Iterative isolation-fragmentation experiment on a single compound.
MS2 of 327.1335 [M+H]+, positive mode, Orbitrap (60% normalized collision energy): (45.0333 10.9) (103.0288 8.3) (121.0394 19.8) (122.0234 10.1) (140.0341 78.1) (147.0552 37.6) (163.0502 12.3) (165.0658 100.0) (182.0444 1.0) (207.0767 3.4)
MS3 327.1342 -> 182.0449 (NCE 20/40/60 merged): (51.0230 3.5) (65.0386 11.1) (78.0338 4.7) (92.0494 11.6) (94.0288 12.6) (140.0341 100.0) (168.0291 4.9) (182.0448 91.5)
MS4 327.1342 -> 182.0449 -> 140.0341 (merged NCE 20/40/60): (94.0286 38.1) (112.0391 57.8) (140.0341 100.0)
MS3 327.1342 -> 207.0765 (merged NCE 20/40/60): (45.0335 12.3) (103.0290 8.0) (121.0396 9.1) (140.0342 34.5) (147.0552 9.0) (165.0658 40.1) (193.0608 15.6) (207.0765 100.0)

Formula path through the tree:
C18H19N2O4+ -(C8H8O)-> C10H11N2O3+
Question: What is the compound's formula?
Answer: C18H18N2O4
Question: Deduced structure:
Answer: COC(=O)c1cccc(C(=O)N2CCOc3ccccc3C2C)n1
